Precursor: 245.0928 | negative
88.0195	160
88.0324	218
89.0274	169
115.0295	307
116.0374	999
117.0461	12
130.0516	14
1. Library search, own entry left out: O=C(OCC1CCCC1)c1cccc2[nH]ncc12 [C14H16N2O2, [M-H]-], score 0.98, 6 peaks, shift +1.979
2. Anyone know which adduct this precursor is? [M-H]-
3. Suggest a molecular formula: C13H14N2O3
4. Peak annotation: 115.0295 C7H3N2-
5. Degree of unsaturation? 8
6. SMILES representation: c12cccc(C(=O)OCC3CCCO3)c1cn[nH]2
7. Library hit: (oxolan-2-yl)methyl 1H-indazole-4-carboxylate
8. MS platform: Bruker timsTOF Pro 2
9. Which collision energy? 60 eV
10. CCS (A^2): 158.3
